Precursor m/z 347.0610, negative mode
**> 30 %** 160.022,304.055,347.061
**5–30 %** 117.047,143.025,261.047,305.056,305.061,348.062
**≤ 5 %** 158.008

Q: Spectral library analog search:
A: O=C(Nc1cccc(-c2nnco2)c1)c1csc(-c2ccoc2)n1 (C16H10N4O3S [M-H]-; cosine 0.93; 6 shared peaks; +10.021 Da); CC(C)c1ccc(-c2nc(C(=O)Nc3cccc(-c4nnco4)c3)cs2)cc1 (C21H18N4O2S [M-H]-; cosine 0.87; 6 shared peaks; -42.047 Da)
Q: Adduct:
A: [M-H]-
Q: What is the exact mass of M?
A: 348.0681
Q: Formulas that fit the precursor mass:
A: C18H12N4O2S (+0.5 ppm), C12H19F3O4S2 (+1.7 ppm), C11H15ClFN6O2P (+4.6 ppm), C12H14ClF5N2O2 (+5.4 ppm), C11H12F3N6O2P (-8.2 ppm); 118 CHNOPSFCl formulas within 10 ppm
Q: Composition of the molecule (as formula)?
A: C18H12N4O2S
Q: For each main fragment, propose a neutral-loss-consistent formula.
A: 261.047 C16H9N2S-, 160.022 C9H6NS-, 158.008 C9H4NS-, 143.025 C8H3N2O-, 117.047 C7H5N2-
Q: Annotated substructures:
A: amide, benzene ring, thiazole
Q: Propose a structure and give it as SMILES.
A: O=C(Nc1ccc(-c2nnco2)cc1)c1csc(-c2ccccc2)n1
Q: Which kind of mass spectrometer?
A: Bruker timsTOF Pro 2
Q: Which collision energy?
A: stepped 20/40/60 eV
Q: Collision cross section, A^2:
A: 188.5
